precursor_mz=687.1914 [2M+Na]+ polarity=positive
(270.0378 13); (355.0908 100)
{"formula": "C16H16N2O6", "precursor_ion": "C32H32N4NaO12+", "rdbe": "10", "smiles": "c1cc2c(cc1-c1ocnc1C(=O)N(C)CCC(=O)O)OCCO2", "instrument": "Bruker timsTOF Pro 2", "collision_energy": "40 eV", "ccs": "258.1"}
